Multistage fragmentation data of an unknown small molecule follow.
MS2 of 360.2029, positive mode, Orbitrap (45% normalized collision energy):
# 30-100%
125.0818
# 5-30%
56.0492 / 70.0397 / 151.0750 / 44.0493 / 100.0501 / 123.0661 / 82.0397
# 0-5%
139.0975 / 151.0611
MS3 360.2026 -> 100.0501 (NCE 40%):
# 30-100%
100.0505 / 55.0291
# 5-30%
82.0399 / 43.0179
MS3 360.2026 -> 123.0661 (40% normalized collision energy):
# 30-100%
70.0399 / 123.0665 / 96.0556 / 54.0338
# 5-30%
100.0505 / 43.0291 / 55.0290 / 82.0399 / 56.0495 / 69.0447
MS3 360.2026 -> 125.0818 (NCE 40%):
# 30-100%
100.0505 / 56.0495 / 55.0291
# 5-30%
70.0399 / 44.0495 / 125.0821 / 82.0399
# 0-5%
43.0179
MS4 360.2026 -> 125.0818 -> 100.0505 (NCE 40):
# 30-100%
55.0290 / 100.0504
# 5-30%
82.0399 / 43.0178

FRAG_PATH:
C18H26N5O3+ -(C13H19NO3)-> C5H7N4+
C18H26N5O3+ -(C13H17NO3)-> C5H9N4+
Adduct	[M+H]+
Formula	C18H25N5O3
Smiles	COc1ccc(CC(C)CNC(=O)N2CCn3cnnc3C2)cc1OC
